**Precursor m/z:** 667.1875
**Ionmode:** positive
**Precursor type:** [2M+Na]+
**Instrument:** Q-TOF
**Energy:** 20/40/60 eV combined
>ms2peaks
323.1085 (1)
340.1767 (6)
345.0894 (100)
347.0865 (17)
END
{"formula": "C15H16ClFN4O"}
